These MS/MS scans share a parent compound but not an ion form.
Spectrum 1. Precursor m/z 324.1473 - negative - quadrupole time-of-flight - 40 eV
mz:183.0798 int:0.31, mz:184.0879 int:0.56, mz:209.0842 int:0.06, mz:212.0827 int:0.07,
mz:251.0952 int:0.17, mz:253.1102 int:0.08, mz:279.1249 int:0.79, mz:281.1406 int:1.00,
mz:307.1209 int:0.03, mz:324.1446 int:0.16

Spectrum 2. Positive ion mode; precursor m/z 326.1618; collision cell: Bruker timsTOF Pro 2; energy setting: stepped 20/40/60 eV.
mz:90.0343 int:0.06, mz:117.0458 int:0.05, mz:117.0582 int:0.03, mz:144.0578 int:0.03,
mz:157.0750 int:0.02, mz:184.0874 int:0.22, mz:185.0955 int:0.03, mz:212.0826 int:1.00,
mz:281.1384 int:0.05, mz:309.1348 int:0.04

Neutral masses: 325.1546 from 324.1473 as [M-H]-; 325.1545 from 326.1618 as [M+H]+.
Which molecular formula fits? C17H19N5O2
Which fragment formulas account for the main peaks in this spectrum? from the [M-H]- precursor, 281.1406 C16H17N4O-, 279.1249 C16H15N4O-, 253.1102 C14H13N4O-, 251.0952 C14H11N4O-, 184.0879 C11H10N3-
Inferred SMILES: NC(=O)C1CCCN1C(=O)c1ccc(-c2nc(C3CC3)n[nH]2)cc1
So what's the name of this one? (2R)-1-[4-(3-cyclopropyl-1H-1,2,4-triazol-5-yl)benzoyl]pyrrolidine-2-carboxamide
